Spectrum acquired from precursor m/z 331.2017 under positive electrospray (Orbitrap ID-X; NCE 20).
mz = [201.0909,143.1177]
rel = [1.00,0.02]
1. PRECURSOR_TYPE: [M+H]+
2. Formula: C19H26N2O3
3. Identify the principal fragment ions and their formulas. 201.0909 C13H13O2+
4. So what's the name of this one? 1-{4-[5-({[2-(morpholin-4-yl)ethyl]amino}methyl)furan-2-yl]phenyl}ethanol
5. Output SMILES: CC(O)c1ccc(-c2ccc(CNCCN3CCOCC3)o2)cc1
